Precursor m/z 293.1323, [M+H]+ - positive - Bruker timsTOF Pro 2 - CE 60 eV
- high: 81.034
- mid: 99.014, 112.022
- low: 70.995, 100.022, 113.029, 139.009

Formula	C15H20N2O2S
Groups	amide, furan, thiazole
Smiles	CC(C)CCc1csc(CC(=O)NCc2ccco2)n1
Name	N-[(furan-2-yl)methyl]-2-[4-(3-methylbutyl)-1,3-thiazol-2-yl]acetamide
